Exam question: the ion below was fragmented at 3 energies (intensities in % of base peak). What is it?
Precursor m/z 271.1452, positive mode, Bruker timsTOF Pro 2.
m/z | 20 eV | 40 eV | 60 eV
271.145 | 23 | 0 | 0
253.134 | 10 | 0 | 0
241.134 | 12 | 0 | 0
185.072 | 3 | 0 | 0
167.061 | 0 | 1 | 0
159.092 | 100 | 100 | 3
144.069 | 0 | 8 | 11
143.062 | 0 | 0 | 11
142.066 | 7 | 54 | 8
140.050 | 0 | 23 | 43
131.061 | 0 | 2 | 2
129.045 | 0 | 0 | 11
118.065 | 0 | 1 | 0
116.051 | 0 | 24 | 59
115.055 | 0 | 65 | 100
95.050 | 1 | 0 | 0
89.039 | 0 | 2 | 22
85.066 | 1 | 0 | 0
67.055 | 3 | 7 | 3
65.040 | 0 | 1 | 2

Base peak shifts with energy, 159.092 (C10H11N2+) first, then 115.055 (C9H7+) at the top of the ramp.
Which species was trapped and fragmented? [M+H]+. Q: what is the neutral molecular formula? C16H18N2O2. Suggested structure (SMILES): N#Cc1cccc(C2(NC(=O)CCC3CCO3)CC2)c1.
